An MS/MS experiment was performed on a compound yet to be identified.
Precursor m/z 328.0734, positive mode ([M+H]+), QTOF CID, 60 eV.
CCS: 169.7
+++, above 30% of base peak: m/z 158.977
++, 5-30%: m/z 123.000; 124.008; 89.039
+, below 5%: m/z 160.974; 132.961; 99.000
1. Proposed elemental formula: C13H15Cl2N5O
2. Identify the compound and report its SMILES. Clc1ccc(Cn2nnnc2N2CCCOCC2)c(Cl)c1
3. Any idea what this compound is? 4-{1-[(2,4-dichlorophenyl)methyl]-1H-1,2,3,4-tetrazol-5-yl}-1,4-oxazepane
